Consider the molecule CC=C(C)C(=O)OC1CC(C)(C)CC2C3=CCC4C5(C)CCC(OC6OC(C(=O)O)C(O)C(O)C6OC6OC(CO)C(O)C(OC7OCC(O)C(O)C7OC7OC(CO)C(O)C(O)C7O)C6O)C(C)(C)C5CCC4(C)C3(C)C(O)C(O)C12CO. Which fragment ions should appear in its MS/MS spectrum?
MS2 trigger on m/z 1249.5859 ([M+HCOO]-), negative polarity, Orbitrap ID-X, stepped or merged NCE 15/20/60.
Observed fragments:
71.013 100%
85.029 48%
99.045 71%
101.024 47%
